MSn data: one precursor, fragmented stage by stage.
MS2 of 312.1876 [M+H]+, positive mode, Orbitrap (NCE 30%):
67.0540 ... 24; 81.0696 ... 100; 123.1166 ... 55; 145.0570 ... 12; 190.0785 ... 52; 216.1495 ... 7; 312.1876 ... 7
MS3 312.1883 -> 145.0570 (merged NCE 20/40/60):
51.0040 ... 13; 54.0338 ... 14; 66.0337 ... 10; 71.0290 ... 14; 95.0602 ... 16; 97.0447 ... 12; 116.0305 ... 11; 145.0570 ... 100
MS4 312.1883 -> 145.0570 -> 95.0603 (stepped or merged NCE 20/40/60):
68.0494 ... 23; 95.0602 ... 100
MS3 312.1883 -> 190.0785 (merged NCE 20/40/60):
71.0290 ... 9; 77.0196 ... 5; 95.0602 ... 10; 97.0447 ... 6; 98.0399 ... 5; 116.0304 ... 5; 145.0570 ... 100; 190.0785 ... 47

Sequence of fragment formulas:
C16H24F2N3O+ -(C10H17NO)-> C6H7F2N2+ -(CF2)-> C5H7N2+
C16H24F2N3O+ -(C9H14)-> C7H10F2N3O+
Q: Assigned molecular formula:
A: C16H23F2N3O
Q: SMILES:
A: Cc1cc(C(F)F)nn1CC(=O)NC(C)C1CC2CCC1C2
Q: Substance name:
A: Acetamide, N-(1-bicyclo[2.2.1]hept-2-ylethyl)-2-(3-difluoromethyl-5-methylpyrazol-1-yl)-
